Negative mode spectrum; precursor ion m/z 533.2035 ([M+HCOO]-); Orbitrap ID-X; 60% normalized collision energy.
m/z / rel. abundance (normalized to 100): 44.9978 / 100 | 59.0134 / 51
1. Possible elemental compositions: C16H34Cl2F4N6O2 (-0.7 ppm), C18H34ClFN4O8 (+0.8 ppm), C26H32O9 (+1.4 ppm), C14H33ClF4N8O2S (-3.9 ppm); 138 CHNOPSFCl formulas within 5 ppm
2. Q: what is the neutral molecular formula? C26H32O9
3. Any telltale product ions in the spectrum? 59.0134 = acetate or sugar cross-ring ion
4. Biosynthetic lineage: Terpenoids; Triterpenoids; Limonoids
5. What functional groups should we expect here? lactone; ketone; alcohol; furan; epoxide
6. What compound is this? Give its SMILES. CC1(C)OC(=O)CC(O)C2(C)C1CC(=O)C1(C)C2C(O)CC2(C)C(c3ccoc3)OC(=O)C3OC321
7. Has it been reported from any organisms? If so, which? Clausena excavata
